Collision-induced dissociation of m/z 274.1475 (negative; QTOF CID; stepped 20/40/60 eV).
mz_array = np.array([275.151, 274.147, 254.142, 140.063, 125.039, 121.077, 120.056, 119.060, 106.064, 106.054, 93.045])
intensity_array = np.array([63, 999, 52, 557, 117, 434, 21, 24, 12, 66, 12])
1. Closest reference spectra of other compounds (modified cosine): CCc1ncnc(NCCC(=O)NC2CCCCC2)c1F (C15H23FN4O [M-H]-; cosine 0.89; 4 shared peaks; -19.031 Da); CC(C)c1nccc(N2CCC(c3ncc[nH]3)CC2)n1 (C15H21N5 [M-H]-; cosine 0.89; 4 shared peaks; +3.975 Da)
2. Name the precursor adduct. [M-H]-
3. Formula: C14H18FN5
4. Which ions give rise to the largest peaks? 254.142 C14H16N5-; 140.063 C6H7FN3-; 121.077 C7H9N2-
5. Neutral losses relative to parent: FH (hydrogen fluoride) to 254.142
6. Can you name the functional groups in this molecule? piperidine, imidazole, pyrimidine, aryl fluoride
7. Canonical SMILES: CCc1ncnc(N2CCC(c3ncc[nH]3)CC2)c1F
